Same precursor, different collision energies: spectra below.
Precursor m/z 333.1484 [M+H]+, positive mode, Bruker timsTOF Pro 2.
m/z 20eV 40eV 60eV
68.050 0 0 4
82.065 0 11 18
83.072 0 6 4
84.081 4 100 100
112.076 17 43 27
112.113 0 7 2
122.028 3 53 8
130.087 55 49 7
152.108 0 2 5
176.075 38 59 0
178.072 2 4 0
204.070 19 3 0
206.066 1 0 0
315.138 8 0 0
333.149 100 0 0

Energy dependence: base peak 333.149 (C14H25N2O5S+) at low CE -> 84.081 (C5H10N+) at high CE.
Major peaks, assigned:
204.070 C8H14NO3S+; 176.075 C7H14NO2S+; 130.087 C6H12NO2+; 122.028 C3H8NO2S+; 112.076 C6H10NO+; 84.081 C5H10N+; 82.065 C5H8N+
Elemental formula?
C14H24N2O5S
Which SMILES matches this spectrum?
CCS(=O)(=O)N1CCC(C(=O)N2CCCC(C(=O)O)C2)CC1
